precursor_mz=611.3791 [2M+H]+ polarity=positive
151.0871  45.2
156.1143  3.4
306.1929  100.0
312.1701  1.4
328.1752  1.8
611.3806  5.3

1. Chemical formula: C15H23N5O2
2. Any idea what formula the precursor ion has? C30H47N10O4+
3. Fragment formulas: 306.1929 C15H24N5O2+; 156.1143 C7H14N3O+; 151.0871 C8H11N2O+
4. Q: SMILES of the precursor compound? CN(C)C(=O)c1ccc(CNc2nnc(CC(C)(C)C)o2)[nH]1
5. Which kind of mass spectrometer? Bruker timsTOF Pro 2
6. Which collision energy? 20 eV
7. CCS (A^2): 246.7
